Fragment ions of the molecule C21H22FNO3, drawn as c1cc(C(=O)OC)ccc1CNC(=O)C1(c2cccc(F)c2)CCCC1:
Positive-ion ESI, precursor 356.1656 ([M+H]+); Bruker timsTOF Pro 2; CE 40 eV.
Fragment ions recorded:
DOMINANT:
149.0599 [C9H9O2+], 121.0649 [C8H9O+]
INTERMEDIATE:
163.0920 [C11H12F+], 109.0448 [C7H6F+]
MINOR:
118.0411 [C8H6O+], 91.0540 [C7H7+]
Ion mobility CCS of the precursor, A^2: 189.8
